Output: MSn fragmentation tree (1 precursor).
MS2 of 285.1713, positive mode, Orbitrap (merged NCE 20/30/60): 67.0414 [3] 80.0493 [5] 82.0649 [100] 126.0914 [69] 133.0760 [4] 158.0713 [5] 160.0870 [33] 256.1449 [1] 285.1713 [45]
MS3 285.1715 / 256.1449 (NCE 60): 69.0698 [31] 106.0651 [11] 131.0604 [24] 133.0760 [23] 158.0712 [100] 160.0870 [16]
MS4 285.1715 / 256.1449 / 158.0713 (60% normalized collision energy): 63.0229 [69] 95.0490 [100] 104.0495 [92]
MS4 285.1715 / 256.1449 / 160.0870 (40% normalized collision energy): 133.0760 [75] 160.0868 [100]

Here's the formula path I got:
C16H21N4O+, minus CH3N gives C15H18N3O+, minus C6H10O gives C9H8N3+
C16H21N4O+, minus CH3N gives C15H18N3O+, minus C6H8O gives C9H10N3+
Which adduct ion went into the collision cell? [M+H]+
Formula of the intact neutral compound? C16H20N4O
Which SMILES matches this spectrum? O=C(CCC1CCNC1)Nc1ccc(-n2cccn2)cc1
